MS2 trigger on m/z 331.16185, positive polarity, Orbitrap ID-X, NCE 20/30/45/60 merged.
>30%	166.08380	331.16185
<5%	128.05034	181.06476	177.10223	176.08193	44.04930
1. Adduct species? [M+H]+
2. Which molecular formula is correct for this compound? C16H21F3N2O2
3. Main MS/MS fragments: 166.08380 C7H11F3N+
4. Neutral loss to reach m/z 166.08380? C9H11NO2
5. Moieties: amide, tertiary amine, benzene ring, piperidine, trifluoromethyl
6. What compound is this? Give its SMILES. CCOc1ccc(NC(=O)CN2CCC(C(F)(F)F)CC2)cc1
